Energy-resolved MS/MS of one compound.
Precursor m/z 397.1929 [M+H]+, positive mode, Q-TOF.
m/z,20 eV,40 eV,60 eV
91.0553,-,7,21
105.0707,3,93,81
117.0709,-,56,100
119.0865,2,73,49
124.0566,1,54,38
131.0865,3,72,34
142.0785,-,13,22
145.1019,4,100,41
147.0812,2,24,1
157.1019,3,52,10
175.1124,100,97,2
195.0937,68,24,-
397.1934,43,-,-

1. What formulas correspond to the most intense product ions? 195.0937 C10H12FN2O+; 124.0566 C7H7FN+
2. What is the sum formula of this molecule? C23H25FN2O3
3. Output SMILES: Cc1ccc(C2(C(=O)NC3CCN(c4ccccc4F)C3=O)CCOCC2)cc1
